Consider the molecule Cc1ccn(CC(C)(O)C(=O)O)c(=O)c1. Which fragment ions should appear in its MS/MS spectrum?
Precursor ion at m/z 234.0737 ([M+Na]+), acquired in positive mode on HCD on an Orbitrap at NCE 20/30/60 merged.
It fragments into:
BIG PEAKS (>30%) at m/z 73.0280 [C3H5O2+]; 162.0544 [C9H8NO2+]; 188.0687 [C9H11NNaO2+]; 216.0633 [C10H11NNaO3+]; 234.0733 [C10H13NNaO4+].
